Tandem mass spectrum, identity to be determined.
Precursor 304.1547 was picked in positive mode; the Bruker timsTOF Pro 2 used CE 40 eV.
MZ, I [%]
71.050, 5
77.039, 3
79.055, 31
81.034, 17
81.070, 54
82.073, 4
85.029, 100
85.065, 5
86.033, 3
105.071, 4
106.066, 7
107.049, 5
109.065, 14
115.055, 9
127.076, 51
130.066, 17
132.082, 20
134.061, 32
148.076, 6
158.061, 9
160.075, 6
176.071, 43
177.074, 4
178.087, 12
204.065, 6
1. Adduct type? [M+H]+
2. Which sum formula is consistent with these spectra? C17H21NO4
3. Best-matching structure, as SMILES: O=C(CCC1CCCO1)Nc1ccc(C2CC2C(=O)O)cc1
4. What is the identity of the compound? rac-(1R,2R)-2-{4-[3-(oxolan-2-yl)propanamido]phenyl}cyclopropane-1-carboxylic acid
